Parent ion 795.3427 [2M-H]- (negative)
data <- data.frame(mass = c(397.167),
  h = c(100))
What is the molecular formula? C24H22N4O2. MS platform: Bruker timsTOF Pro 2. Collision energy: 40 eV. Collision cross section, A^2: 281.6.
